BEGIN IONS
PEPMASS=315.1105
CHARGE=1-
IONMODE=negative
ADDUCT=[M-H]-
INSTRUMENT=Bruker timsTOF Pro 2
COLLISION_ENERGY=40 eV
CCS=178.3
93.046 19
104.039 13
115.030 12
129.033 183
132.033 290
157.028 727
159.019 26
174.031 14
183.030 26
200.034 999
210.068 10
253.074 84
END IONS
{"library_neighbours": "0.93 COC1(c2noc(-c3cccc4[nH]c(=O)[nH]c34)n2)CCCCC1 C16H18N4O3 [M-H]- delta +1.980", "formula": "C15H16N4O4", "precursor_ion": "C15H15N4O4-", "smiles": "C1CC(OC)(c2noc(-c3cccc4[nH]c(=O)[nH]c34)n2)CCO1"}
